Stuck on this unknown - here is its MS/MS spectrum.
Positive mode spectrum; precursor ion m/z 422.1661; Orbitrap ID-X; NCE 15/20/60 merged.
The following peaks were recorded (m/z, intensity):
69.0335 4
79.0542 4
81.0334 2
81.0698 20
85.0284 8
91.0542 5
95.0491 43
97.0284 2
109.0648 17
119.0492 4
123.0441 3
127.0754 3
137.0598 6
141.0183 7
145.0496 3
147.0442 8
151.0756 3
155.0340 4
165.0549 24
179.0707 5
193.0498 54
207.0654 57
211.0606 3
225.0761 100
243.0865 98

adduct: [M+NH4]+
formula: C17H24O11
name: Hastatoside
smiles: COC(=O)C1=COC(OC2OC(CO)C(O)C(O)C2O)C2C(C)CC(=O)C12O
